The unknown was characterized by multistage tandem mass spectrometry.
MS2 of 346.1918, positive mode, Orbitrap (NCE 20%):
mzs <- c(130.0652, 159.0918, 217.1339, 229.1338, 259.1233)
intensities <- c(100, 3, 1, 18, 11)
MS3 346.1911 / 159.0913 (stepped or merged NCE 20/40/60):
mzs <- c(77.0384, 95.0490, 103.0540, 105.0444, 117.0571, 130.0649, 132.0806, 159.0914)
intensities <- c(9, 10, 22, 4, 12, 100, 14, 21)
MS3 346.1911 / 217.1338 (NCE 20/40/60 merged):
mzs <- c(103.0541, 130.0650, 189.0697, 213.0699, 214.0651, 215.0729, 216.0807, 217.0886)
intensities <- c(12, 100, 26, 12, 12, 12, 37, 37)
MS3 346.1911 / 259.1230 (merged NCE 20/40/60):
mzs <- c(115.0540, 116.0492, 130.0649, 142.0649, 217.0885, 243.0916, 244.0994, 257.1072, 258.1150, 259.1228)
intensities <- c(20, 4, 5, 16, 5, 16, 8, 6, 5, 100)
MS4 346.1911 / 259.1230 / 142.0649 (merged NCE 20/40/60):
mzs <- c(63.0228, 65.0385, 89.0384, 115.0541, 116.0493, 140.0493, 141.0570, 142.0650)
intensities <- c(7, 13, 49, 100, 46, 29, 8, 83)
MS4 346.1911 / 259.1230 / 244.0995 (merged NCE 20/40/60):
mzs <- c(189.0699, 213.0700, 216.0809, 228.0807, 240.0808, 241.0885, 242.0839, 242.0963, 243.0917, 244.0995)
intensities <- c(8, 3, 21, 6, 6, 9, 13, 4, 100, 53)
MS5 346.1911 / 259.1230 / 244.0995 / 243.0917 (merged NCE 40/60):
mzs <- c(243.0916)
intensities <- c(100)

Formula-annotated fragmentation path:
C22H24N3O+, minus C12H13NO gives C10H11N2+
C22H24N3O+, minus C9H7N gives C13H17N2O+
C22H24N3O+, minus C4H9NO gives C18H15N2+, minus C8H7N gives C10H8N+
C22H24N3O+, minus C4H9NO gives C18H15N2+, minus CH3 gives C17H12N2+, minus H gives C17H11N2+
Q: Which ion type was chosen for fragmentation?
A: [M+H]+
Q: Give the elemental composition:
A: C22H23N3O
Q: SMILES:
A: CCCC(=O)N(Cc1cccc2[nH]ccc12)Cc1cccc2[nH]ccc12
